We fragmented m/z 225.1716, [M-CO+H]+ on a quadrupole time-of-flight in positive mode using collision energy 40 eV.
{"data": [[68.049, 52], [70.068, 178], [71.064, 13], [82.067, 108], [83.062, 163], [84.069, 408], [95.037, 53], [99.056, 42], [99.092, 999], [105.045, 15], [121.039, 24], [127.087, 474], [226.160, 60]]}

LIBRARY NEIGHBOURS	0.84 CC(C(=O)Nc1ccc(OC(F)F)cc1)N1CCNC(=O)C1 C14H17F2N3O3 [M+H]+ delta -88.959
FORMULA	C12H20N4O2
SMILES	CC1C(=O)NCCN1Cc1nnc(C(C)(C)C)o1
